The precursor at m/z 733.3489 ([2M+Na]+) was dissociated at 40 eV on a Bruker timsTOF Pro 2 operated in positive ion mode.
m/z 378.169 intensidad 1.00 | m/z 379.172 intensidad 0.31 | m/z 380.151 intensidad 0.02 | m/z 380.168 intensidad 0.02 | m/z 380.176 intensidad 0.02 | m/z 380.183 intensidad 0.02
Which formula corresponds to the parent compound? C21H25NO4
Formula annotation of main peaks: 378.169 C21H25NNaO4+
